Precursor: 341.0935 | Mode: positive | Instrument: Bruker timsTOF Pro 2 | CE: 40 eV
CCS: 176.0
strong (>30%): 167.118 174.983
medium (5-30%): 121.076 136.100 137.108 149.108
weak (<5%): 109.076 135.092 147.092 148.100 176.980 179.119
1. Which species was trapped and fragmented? [M+H]+
2. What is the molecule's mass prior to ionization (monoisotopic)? 340.0858
3. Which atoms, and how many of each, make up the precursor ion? C15H19Cl2N4O+
4. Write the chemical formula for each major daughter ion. 174.983 C6H5Cl2N2+, 167.118 C9H15N2O+, 149.108 C9H13N2+, 137.108 C8H13N2+, 121.076 C7H9N2+
5. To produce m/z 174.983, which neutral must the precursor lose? C9H14N2O
6. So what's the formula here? C15H18Cl2N4O
7. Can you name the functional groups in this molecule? aniline nitrogen; pyridine; imidazole; aryl chloride
8. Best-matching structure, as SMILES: C1COC(c2nccn2CC)C1CNc1ncc(Cl)cc1Cl
9. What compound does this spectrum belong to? 3,5-dichloro-N-{[(2R,3S)-2-(1-ethyl-1H-imidazol-2-yl)oxolan-3-yl]methyl}pyridin-2-amine
